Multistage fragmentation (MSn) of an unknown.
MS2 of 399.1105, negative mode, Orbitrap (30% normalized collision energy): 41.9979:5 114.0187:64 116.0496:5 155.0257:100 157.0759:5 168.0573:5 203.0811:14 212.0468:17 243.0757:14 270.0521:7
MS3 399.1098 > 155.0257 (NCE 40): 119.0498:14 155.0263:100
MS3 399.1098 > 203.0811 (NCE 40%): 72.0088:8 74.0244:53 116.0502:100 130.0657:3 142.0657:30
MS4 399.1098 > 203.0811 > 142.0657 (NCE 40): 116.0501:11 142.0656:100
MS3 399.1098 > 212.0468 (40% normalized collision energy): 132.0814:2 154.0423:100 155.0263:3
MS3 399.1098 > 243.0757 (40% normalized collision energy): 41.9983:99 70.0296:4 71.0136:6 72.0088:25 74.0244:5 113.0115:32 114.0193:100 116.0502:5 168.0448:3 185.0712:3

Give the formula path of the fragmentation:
C21H20ClN2O4- -(C10H9ClO2)-> C11H11N2O2- -(CH3NO2)-> C10H8N-
C21H20ClN2O4- -(C11H9NO2)-> C10H11ClNO2-
C21H20ClN2O4- -(C8H9ClO)-> C13H11N2O3-
Ion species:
[M-H]-
Molecular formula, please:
C21H21ClN2O4
Chemotaxonomic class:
Organic acids and derivatives > Carboxylic acids and derivatives
Give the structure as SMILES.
Cc1cc(OCC(=O)NC(Cc2c[nH]c3ccccc23)C(=O)O)cc(C)c1Cl
